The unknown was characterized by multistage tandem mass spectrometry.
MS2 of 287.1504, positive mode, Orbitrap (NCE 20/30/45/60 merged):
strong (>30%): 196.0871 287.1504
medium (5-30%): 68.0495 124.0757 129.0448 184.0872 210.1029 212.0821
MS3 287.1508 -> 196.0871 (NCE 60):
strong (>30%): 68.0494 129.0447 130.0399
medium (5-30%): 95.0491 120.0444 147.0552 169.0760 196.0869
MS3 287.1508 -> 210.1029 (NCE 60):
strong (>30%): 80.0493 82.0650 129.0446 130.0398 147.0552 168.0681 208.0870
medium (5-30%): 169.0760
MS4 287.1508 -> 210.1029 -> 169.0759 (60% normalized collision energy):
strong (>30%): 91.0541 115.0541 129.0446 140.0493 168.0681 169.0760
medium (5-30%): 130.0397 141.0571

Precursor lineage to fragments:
C15H19N4O2+ -(C3H9NO2)-> C12H10N3+
C15H19N4O2+ -(C2H7NO2)-> C13H12N3+ -(C2H3N)-> C11H9N2+
What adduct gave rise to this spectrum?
[M+H]+
Best-fit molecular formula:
C15H18N4O2
Tentative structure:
CNC(=O)CC1CN(c2ncc3ccccc3n2)CC1O
